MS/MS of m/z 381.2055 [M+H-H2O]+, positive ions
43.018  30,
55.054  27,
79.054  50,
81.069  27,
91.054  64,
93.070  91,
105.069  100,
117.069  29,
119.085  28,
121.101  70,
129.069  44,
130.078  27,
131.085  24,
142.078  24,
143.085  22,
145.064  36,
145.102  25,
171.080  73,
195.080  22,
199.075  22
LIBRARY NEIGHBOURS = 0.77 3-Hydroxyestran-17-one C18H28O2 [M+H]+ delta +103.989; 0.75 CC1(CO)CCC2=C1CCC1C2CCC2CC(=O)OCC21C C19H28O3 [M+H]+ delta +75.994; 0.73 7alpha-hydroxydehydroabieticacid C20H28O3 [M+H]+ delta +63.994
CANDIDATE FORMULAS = C24H30O5 (-1.3 ppm), C17H36ClN2O4P (-3.3 ppm), C13H32ClN8O2P (+3.4 ppm), C21H31FO6 (-4.2 ppm); 38 CHNOPSFCl formulas within 5 ppm
FORMULA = C24H30O5
DIAGNOSTIC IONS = 91.054 = benzyl/tropylium
CLASS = Lipids and lipid-like molecules > Fatty Acyls > Fatty alcohols
SMILES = CC#CCC(C)C(O)C=CC1C(O)CC2Oc3c(CCCC(=O)O)cccc3C21
NAME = beraprost
INSTRUMENT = Orbitrap ID-X
COLLISION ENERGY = NCE 60
